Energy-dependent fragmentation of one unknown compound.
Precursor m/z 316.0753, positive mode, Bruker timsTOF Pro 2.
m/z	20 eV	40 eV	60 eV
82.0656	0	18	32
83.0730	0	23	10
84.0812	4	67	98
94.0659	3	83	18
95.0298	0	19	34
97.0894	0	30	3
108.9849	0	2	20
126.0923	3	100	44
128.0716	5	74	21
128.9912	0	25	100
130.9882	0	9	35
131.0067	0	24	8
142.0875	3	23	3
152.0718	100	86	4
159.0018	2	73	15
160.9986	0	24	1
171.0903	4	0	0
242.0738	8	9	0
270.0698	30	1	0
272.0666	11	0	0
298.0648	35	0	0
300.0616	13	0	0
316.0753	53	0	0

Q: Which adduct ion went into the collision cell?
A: [M+H]+
Q: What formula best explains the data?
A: C14H15ClFNO4
Q: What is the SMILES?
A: O=C(O)C1CCCN(C(=O)COc2ccc(F)c(Cl)c2)C1
